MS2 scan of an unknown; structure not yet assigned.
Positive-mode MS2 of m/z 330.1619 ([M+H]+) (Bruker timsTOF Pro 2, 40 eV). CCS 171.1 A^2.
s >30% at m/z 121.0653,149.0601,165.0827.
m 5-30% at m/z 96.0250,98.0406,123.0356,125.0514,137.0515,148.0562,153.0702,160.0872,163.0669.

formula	C18H20FN3O2
smiles	COC(=O)c1ccc(CNC2CCN(c3ncccc3F)C2)cc1
name	methyl 4-({[1-(3-fluoropyridin-2-yl)pyrrolidin-3-yl]amino}methyl)benzoate
